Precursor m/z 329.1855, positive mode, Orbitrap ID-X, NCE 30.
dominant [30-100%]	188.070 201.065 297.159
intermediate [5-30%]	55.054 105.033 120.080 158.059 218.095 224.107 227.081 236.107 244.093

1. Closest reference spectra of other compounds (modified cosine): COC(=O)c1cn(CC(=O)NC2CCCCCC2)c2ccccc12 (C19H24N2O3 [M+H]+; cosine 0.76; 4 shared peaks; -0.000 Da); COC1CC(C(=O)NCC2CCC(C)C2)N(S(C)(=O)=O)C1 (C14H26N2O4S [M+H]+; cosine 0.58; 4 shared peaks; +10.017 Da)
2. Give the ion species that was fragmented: [M+H]+
3. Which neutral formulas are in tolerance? C14H25ClN6O (+1.2 ppm), C19H24N2O3 (-1.4 ppm), C13H25N6O2P (+1.7 ppm), C14H24F4N2O2 (+2.5 ppm), C13H30Cl2N4O (-4.4 ppm); 19 CHNOPSFCl formulas within 5 ppm
4. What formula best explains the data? C19H24N2O3
5. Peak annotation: 297.159 C18H21N2O2+, 236.107 C16H14NO+, 227.081 C13H11N2O2+, 224.107 C15H14NO+, 201.065 C11H9N2O2+, 188.070 C11H10NO2+, 120.080 C8H10N+, 55.054 C4H7+
6. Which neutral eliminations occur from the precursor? CH4O (methanol) to 297.159
7. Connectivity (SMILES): C(=O)(OC)c1cn(CC(=O)N2C(C)CCCC2C)c2ccccc12
